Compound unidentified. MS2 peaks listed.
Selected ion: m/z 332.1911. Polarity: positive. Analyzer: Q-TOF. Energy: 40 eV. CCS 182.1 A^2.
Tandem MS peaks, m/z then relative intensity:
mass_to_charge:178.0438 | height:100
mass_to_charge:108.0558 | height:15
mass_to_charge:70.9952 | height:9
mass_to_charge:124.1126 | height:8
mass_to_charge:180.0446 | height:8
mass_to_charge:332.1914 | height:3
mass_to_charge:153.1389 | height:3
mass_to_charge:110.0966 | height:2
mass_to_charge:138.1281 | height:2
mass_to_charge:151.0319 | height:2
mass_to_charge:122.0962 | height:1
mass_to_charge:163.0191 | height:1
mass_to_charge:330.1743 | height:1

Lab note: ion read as [M+H]+, so M = 332.1911 - 1.0073 = 331.1838 Da.
Of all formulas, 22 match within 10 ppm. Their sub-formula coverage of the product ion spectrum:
C12H28F2N3O3P +0.6 ppm, 65%
C11H24F3N5O3 +2.1 ppm, 66%
C17H25N5S +2.3 ppm, 91%
C16H27ClFN3O +3.5 ppm, 86%
C15H27FN3O2P +4.0 ppm, 87%
The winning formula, C17H25N5S, shows a +2.3 ppm deviation and RDBE 8.
So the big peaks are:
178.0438 C8H8N3S+, loss of C9H18N2
124.1126 C8H14N+, loss of C9H12N4S
Fragment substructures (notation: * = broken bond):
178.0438 *Cc1csc(-c2cnn(C)c2)n1
Candidate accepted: CN1CCCC2(CCN(Cc3csc(-c4cnn(C)c4)n3)C2)C1, C17H25N5S.
